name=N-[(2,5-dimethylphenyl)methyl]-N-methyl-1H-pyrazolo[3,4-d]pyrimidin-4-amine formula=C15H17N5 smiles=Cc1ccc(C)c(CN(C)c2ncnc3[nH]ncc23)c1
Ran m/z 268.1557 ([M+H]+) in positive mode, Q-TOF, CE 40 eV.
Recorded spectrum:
m/z 77.0387=2 C6H5+; 79.0545=2; 91.0544=17 C7H7+; 103.0544=4 C8H7+; 104.0621=4 C8H8+; 117.0702=5 C9H9+; 119.0860=100 C9H11+; 148.0619=4 C6H6N5+; 150.0780=9 C6H8N5+.
Collision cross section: 163.2
